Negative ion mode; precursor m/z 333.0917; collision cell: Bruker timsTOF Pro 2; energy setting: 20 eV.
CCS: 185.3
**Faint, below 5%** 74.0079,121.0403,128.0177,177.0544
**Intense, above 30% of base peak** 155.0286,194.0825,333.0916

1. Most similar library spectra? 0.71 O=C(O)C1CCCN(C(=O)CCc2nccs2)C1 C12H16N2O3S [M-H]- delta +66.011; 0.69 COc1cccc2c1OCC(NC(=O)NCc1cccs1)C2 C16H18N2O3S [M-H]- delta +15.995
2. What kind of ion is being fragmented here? [M-H]-
3. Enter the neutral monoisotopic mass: 334.0987
4. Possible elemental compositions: C14H12F2N6O2 (0.0 ppm), C16H18N2O4S (+0.7 ppm), C12H24ClFO5S (-8.2 ppm), C9H18F3N4O4P (-8.4 ppm); 85 CHNOPSFCl formulas within 10 ppm
5. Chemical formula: C16H18N2O4S
6. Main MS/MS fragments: 194.0825 C10H12NO3-; 155.0286 C6H7N2OS-
7. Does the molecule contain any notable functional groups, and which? carboxylic acid, amide, methoxy, benzene ring, thiazole
8. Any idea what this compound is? 3-(4-methoxyphenyl)-3-[3-(1,3-thiazol-2-yl)propanamido]propanoic acid
9. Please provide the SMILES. C(CC(=O)NC(CC(=O)O)c1ccc(OC)cc1)c1nccs1
